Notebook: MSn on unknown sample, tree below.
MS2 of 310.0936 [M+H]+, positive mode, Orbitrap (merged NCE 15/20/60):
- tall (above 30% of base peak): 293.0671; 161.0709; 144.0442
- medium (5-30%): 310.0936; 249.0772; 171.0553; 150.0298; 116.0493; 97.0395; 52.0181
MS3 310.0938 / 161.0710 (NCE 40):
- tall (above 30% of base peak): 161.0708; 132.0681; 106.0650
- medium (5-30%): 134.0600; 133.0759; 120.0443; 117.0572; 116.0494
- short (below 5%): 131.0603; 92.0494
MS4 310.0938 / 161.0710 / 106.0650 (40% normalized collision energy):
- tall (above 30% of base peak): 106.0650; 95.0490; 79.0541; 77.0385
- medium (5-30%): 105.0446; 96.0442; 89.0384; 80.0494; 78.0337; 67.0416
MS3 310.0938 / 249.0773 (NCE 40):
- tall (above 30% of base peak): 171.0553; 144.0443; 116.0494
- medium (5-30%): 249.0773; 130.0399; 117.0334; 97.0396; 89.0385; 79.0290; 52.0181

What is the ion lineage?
C15H12N5O3+, minus C6H3N3O2 gives C9H9N2O+, minus C2HNO gives C7H8N+
C15H12N5O3+, minus CH3NO2 gives C14H9N4O+
FORMULA: C15H11N5O3
SMILES: NC(=O)c1nccnc1C(=O)Nc1cccc(-c2ncco2)c1
